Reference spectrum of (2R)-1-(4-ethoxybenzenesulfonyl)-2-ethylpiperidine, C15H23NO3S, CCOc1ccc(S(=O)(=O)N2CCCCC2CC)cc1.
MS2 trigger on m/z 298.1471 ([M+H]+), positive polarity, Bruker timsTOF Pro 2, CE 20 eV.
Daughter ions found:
+++ (30-100%): 185.027 298.148
++ (5-30%): 112.112 121.065 187.025 202.054 214.054
+ (0-5%): 97.101 137.060
Ion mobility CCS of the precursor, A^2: 166.8
